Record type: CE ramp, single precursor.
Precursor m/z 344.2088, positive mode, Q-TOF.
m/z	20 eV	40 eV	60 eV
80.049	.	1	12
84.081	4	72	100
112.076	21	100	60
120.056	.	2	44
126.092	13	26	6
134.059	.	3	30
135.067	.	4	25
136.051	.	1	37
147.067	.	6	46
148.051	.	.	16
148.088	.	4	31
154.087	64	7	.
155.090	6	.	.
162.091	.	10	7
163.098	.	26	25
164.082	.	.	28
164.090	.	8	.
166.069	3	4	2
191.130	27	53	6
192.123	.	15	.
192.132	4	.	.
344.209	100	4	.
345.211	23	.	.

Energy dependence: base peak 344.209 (C18H26N5O2+) at low CE -> 84.081 (C5H10N+) at high CE.
adduct: [M+H]+
fragments: 191.130 C10H15N4+; 164.082 C8H10N3O+; 163.098 C8H11N4+; 148.088 C8H10N3+; 148.051 C7H6N3O+; 136.051 C6H6N3O+; 126.092 C7H12NO+; 120.056 C6H6N3+
formula: C18H25N5O2
smiles: CCN(CC)c1ccc(-c2noc(C3CCCN(C(C)=O)C3)n2)cn1
